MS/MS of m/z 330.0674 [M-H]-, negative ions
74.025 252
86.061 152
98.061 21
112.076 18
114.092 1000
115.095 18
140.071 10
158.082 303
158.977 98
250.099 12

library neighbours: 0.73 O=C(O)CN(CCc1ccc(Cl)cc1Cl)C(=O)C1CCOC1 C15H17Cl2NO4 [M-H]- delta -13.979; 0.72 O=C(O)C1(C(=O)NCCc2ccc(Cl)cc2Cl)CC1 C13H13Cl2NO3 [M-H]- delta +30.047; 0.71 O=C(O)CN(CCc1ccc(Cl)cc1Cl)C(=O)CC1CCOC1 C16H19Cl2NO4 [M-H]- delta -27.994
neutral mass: 331.0742
candidate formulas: C15H19Cl2NO3 (+1.4 ppm), C11H12ClF2N7O (-4.0 ppm), C13H18Cl2F3NO (+8.8 ppm), C9H17ClF2N5O2P (-9.0 ppm); 78 CHNOPSFCl formulas within 10 ppm
formula: C15H19Cl2NO3
smiles: CCC(C)C(=O)N(CCc1ccc(Cl)cc1Cl)CC(=O)O
instrument: Bruker timsTOF Pro 2
collision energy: 40 eV
ccs: 175.4
